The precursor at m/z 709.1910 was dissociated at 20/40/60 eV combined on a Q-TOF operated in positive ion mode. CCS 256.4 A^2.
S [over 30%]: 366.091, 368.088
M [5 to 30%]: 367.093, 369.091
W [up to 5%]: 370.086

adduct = [2M+Na]+
neutral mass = 343.1009
formula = C16H22ClNO3S
